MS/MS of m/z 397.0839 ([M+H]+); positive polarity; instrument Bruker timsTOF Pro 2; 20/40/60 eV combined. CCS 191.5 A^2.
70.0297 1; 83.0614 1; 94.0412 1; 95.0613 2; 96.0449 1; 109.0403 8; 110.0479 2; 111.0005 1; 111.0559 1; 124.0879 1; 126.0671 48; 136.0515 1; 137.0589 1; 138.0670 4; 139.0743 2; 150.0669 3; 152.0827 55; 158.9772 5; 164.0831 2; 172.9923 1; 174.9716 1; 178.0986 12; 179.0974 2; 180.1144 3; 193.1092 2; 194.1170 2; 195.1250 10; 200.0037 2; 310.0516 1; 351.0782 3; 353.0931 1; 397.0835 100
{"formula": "C17H18Cl2N4O3", "smiles": "COc1ccnc(N2CCN(C(C(=O)O)c3cccc(Cl)c3Cl)CC2)n1"}
